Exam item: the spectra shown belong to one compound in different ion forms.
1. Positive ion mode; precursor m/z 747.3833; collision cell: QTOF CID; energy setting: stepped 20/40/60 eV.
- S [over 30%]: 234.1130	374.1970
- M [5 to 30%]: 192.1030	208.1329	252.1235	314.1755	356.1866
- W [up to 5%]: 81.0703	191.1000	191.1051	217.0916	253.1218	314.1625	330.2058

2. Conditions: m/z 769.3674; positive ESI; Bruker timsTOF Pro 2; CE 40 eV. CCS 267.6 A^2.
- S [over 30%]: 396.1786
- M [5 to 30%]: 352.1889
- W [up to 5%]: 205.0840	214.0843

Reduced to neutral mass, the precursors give 373.1880 from 747.3833 as [2M+H]+; 373.1891 from 769.3674 as [2M+Na]+.
Based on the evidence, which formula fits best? C21H27NO5. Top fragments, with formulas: from the [2M+Na]+ precursor, 396.1786 C21H27NNaO5+, 352.1889 C20H27NNaO3+. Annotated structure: COc1cc2c(cc1OC)CCN(C(=O)CC1C=CCCC1)C2CC(=O)O. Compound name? 2-{2-[2-(cyclohex-2-en-1-yl)acetyl]-6,7-dimethoxy-1,2,3,4-tetrahydroisoquinolin-1-yl}acetic acid.
